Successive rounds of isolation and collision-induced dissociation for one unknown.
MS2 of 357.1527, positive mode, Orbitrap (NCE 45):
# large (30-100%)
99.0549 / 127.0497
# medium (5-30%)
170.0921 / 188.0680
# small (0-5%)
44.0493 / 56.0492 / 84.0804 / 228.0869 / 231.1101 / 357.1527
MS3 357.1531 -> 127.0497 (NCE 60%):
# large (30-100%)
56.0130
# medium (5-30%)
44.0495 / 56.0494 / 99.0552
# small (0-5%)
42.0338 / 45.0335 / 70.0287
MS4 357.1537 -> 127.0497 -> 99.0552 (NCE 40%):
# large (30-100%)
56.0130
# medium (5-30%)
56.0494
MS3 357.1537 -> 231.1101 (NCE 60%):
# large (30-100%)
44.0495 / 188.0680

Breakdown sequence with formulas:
C16H20F3N4O2+ -(C11H13F3N2)-> C5H7N2O2+ -(CO)-> C4H7N2O+
C16H20F3N4O2+ -(C5H6N2O2)-> C11H14F3N2+
- So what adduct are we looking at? [M+H]+
- Anyone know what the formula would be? C16H19F3N4O2
- Proposed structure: O=C1CNC(=O)N1CCN1CCN(c2cccc(C(F)(F)F)c2)CC1
